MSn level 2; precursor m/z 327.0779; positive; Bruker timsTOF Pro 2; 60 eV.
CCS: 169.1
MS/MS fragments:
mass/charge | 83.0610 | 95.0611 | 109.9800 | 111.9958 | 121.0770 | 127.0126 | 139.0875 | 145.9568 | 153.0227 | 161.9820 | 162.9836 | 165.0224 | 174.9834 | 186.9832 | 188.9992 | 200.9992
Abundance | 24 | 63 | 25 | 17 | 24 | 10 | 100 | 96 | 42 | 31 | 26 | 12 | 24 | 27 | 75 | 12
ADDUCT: [M+H]+
FRAGMENTS: 188.9992 C7H7Cl2N2+; 186.9832 C7H5Cl2N2+; 162.9836 C5H5Cl2N2+; 145.9568 C5H2Cl2N+; 139.0875 C7H11N2O+; 109.9800 C5HClN+; 95.0611 C5H7N2+; 83.0610 C4H7N2+
FORMULA: C14H16Cl2N4O
RDBE: 8
GROUPS: aniline nitrogen; pyridine; morpholine; pyrazole; aryl chloride
SMILES: Cc1cnn(CC2CN(c3ncc(Cl)cc3Cl)CCO2)c1
